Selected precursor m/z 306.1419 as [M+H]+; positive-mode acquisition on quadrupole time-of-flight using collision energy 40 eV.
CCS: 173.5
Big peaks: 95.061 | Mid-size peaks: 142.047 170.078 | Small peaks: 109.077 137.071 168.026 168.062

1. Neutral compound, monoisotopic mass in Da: 305.1340
2. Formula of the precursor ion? C16H18F2N3O+
3. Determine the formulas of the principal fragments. 170.078 C9H10F2N+; 142.047 C7H6F2N+
4. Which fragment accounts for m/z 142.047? C7H6F2N+
5. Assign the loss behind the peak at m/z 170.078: C7H8N2O
6. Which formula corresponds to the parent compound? C16H17F2N3O
7. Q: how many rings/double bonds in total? 9
8. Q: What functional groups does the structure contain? amide, benzene ring, pyrazole, aryl fluoride
9. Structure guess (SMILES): Cn1cc(CCC(=O)N2CCCc3c(F)ccc(F)c32)cn1
